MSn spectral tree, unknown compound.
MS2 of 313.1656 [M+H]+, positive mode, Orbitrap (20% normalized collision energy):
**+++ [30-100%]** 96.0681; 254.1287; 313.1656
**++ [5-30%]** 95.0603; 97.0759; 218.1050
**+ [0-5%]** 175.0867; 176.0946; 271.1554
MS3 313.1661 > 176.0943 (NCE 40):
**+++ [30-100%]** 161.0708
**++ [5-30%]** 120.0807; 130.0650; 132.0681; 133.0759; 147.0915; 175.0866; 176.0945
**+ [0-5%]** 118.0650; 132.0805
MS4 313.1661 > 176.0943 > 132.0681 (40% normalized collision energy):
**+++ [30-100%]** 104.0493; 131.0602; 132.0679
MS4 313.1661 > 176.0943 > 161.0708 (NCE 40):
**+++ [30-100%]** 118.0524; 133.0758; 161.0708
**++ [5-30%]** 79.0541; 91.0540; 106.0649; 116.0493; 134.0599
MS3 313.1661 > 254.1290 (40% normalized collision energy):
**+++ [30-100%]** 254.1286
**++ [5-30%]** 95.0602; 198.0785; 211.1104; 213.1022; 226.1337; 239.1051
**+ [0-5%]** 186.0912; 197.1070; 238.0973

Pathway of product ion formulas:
C17H21N4O2+ -(C7H9N2O)-> C10H12N2O+ -(C2H4O)-> C8H8N2+
C17H21N4O2+ -(C7H9N2O)-> C10H12N2O+ -(CH3)-> C9H9N2O+
C17H21N4O2+ -(C2H5NO)-> C15H16N3O+
1. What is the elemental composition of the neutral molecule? C17H20N4O2
2. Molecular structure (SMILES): CC(=O)Nc1c(OCc2cncn2C)n(C)c2c(C)cccc12
